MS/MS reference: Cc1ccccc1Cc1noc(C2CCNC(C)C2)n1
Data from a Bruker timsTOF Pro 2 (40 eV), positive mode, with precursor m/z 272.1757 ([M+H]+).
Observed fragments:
medium [5-30%] | 77.0387 [C6H5+],79.0541 [C6H7+],98.0966 [C6H12N+],103.0548 [C8H7+],108.0807,126.0917,147.0922 [C9H11N2+]
large [30-100%] | 105.0701 [C8H9+]
CCS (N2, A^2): 159.7
